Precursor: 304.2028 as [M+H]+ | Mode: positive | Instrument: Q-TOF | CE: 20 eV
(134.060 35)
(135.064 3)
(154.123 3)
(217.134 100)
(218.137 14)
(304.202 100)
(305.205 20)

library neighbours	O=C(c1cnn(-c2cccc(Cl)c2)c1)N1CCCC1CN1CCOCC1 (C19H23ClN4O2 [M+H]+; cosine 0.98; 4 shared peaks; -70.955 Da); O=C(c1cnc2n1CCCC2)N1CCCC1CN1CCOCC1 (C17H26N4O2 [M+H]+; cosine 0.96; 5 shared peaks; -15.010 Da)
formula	C17H25N3O2
precursor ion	C17H26N3O2+
fragments	217.134 C13H17N2O+; 134.060 C8H8NO+
smiles	O=C(CCc1ccccn1)NC1CCCC1N1CCC(O)C1
